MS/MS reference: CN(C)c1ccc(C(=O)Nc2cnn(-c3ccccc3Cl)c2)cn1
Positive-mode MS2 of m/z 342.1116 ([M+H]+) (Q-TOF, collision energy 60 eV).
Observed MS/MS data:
BIG PEAKS [> 30 %] at m/z 135.056, 80.050, 121.076, 107.061, 122.084, 135.092, 94.066.
MID-SIZE PEAKS [5–30 %] at m/z 166.084, 149.072, 138.053, 110.022, 138.011.
CCS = 182.3
